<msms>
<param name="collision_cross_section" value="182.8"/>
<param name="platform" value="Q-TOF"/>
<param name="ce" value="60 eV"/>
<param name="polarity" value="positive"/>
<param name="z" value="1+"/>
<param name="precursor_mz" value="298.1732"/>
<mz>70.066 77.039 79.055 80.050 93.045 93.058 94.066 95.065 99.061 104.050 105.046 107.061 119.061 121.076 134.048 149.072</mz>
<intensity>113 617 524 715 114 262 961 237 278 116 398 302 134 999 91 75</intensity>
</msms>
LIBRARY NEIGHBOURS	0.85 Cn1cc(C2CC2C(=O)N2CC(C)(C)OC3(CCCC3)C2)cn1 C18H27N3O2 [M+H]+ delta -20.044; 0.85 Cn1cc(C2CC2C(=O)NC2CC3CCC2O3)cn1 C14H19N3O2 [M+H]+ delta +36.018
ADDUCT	[M+H]+
NEUTRAL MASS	297.1653
CANDIDATE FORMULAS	C17H25ClFN (-0.1 ppm), C15H21F2N3O (+2.2 ppm), C8H18F3N9 (+7.4 ppm), C12H25F2N3OS (-9.1 ppm); 18 CHNOPSFCl formulas within 10 ppm
FORMULA	C15H21F2N3O
SMILES	CN(C(=O)C1CC1c1cnn(C)c1)C1CCC(F)(F)CC1
